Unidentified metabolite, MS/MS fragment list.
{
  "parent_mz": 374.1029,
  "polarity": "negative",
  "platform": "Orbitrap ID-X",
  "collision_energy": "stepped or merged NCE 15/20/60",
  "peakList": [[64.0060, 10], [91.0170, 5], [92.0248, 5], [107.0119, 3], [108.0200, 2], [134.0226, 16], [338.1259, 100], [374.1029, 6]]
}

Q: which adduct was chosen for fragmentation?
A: [M+Cl]-
Q: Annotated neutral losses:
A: ClH (hydrogen chloride) to 338.1259
Q: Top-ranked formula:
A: C17H17N5O3
Q: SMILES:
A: CCOc1nccn2c(CNC(=O)c3ccc(C(C)=O)cc3)nnc12
